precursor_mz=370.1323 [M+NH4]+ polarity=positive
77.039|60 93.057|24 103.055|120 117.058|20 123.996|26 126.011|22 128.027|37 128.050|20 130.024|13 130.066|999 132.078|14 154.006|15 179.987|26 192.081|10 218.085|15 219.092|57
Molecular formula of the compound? C18H16N4O2S. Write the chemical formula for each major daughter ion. 130.066 C9H8N+, 103.055 C8H7+, 77.039 C6H5+. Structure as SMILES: COc1cccc2c1N(C(=O)c1cnc(-c3ncccn3)s1)CCC2. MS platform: Bruker timsTOF Pro 2. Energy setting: 60 eV. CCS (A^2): 193.3.
